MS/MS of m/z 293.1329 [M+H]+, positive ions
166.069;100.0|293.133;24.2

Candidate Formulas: C12H21FN2O3S (-0.2 ppm), C8H20N8S2 (+1.3 ppm), C15H20N2O2S (+3.7 ppm), C7H16F4N6O2 (-5.0 ppm), C13H22FO4P (+5.6 ppm); 30 CHNOPSFCl formulas within 10 ppm
Formula: C15H20N2O2S
Fragments: 166.069 C9H12NS+
Smiles: C1CCCC1(NC(=O)C12COCC1C2)c1nc(C)cs1
Name: rac-(1R,5R)-N-[1-(4-methyl-1,3-thiazol-2-yl)cyclopentyl]-3-oxabicyclo[3.1.0]hexane-1-carboxamide
Instrument: Bruker timsTOF Pro 2
Collision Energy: 20 eV
